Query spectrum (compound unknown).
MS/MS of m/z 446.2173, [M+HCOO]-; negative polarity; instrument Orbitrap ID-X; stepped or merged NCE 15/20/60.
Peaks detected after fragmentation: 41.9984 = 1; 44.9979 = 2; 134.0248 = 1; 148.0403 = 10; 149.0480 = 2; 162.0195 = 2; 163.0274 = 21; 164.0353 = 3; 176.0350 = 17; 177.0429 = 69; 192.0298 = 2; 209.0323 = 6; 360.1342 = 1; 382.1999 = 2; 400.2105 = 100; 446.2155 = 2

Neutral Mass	401.2202
Formula	C23H31NO5
Rdbe	9
Name	Chartarlactam J
Smiles	CC1CCC2C(C)(C)C(O)C(O)CC2(C)C12Cc1c(O)cc3c(c1O2)CNC3=O
